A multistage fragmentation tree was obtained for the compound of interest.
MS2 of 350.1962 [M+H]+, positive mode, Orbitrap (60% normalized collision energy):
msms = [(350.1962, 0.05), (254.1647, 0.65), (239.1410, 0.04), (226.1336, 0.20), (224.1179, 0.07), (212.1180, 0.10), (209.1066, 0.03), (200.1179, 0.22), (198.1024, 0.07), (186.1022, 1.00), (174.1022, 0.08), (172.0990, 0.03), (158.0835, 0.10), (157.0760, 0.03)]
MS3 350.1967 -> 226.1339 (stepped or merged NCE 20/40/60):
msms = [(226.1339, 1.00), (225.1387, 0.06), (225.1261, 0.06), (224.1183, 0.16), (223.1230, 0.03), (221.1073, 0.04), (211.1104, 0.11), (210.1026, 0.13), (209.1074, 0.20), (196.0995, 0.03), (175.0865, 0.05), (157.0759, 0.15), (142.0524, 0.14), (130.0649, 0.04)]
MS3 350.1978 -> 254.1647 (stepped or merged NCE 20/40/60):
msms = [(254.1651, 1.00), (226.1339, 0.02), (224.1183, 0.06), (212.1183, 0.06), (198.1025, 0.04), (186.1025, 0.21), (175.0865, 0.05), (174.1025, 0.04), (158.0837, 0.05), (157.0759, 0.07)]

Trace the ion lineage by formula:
C20H24N5O+ -(C6H8N2O)-> C14H16N3+
C20H24N5O+ -(C4H4N2O)-> C16H20N3+
Neutral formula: C20H23N5O. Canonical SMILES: Cc1cc(C)c2ccc(N3CCC(COc4cnccn4)CC3)nc2n1.
